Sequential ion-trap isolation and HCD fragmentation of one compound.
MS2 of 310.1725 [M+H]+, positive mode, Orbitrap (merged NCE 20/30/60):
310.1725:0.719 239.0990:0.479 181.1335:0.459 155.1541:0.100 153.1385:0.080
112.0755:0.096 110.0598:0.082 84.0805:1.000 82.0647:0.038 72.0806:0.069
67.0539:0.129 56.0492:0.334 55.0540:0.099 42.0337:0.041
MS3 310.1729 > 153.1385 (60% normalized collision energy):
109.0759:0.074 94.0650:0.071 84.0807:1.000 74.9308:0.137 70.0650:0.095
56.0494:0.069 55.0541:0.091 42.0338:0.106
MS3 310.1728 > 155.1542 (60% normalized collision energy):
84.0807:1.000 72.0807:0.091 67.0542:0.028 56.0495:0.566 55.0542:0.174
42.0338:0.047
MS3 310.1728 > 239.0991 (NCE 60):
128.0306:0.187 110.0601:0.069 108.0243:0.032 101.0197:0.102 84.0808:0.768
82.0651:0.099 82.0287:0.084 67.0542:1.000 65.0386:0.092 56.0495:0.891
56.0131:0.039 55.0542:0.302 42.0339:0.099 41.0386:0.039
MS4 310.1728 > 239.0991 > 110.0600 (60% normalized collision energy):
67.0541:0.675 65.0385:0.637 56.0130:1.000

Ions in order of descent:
C16H22F2N3O+ -(C7H5F2NO)-> C9H17N2+
C16H22F2N3O+ -(C7H3F2NO)-> C9H19N2+
C16H22F2N3O+ -(C4H9N)-> C12H13F2N2O+ -(C6H5F2N)-> C6H8NO+
What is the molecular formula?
C16H21F2N3O
Identify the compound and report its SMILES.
O=C(Nc1cc(F)ccc1F)N1CCCC(N2CCCC2)C1
